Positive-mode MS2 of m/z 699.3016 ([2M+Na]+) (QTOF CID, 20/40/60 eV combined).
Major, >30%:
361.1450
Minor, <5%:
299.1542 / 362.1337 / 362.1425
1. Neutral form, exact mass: 338.1554
2. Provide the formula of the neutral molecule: C16H20F2N4O2
